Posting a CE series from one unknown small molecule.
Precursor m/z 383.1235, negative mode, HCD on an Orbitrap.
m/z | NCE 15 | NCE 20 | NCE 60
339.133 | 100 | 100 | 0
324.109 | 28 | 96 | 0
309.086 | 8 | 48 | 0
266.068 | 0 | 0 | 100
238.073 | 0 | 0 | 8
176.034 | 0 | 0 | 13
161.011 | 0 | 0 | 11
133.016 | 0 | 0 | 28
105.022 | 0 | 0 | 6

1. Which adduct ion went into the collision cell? [M-H]-
2. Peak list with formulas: 339.133 C19H19N2O4-, 324.109 C18H16N2O4-, 309.086 C17H13N2O4-, 176.034 C9H6NO3-
3. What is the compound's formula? C20H20N2O6
4. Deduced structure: COc1cc2cc(C(=O)NC(C(=O)O)c3ccccc3)[nH]c2c(OC)c1OC
